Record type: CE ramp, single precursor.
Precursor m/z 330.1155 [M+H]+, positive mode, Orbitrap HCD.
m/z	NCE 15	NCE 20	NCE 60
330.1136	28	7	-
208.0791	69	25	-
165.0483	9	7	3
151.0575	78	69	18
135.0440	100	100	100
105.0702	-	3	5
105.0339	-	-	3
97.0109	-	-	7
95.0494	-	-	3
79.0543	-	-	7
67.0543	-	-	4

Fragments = 151.0575 C9H11S+; 135.0440 C8H7O2+
Formula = C18H19NO3S
Smiles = COC(=O)c1ccc(C(=O)N(CCc2cccs2)C2CC2)cc1
